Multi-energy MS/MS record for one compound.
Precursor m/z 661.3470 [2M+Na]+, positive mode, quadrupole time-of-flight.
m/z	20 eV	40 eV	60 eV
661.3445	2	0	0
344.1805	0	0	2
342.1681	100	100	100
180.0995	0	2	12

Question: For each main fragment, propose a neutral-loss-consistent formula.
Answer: 342.1681 C18H25NNaO4+; 180.0995 C8H15NNaO2+
Question: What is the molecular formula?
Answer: C18H25NO4
Question: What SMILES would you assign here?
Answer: Cc1ccccc1C(CC(=O)O)NC(=O)CCC1CCOCC1
